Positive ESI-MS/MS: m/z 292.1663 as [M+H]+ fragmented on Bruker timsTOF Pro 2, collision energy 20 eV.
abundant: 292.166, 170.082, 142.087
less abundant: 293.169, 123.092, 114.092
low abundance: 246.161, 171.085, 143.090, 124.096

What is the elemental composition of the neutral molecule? C15H21N3O3. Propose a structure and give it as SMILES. Cc1ccc(NC(=O)CN2CCCCC(O)C2=O)c(C)n1.
